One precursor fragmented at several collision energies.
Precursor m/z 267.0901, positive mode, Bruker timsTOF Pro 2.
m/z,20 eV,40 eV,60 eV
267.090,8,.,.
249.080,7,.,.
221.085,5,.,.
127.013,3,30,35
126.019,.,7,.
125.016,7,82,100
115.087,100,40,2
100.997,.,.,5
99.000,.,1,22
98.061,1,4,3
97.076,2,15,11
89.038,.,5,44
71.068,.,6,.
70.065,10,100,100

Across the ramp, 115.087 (C5H11N2O+) is the base peak at the low end and 125.016 (C7H6Cl+) at the high end.
Which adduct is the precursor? [M+H]+
Which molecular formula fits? C13H15ClN2O2
Which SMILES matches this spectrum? O=C(Cc1cccc(Cl)c1)NC1CCCNC1=O
